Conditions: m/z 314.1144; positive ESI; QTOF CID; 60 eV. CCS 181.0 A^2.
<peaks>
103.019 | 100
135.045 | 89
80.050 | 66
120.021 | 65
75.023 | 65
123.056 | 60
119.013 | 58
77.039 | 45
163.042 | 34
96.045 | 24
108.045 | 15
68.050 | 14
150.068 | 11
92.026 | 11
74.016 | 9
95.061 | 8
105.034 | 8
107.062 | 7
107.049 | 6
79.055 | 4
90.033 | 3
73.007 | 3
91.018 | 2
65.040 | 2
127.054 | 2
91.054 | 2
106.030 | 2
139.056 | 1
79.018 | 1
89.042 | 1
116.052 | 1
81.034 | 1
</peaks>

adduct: [M+H]+
formula: C16H15N3O4
fragments: 135.045 C8H7O2+, 123.056 C6H7N2O+, 120.021 C5H2N3O+, 103.019 C7H3O+, 75.023 C6H3+
smiles: COC(=O)c1ccc(C(=O)N2CCc3nc[nH]c(=O)c3C2)cc1
